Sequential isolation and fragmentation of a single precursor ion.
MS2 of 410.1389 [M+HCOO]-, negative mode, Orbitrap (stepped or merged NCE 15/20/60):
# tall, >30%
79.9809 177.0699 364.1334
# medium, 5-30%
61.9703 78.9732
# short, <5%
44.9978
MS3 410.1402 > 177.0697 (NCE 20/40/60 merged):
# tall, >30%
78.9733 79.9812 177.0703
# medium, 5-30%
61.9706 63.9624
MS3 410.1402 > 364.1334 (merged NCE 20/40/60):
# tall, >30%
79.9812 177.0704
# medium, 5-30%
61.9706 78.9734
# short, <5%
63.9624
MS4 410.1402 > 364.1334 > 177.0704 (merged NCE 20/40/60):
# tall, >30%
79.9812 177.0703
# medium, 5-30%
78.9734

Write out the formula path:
C18H24N3O6S- -(C12H11NO4)-> C6H13N2O2S-
C18H24N3O6S- -(CH2O2)-> C17H22N3O4S- -(C11H9NO2)-> C6H13N2O2S-
1. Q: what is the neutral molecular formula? C17H23N3O4S
2. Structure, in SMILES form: S(N)(=O)(=O)CC1CCN(C(=O)NCc2c(C)oc3ccccc23)CC1
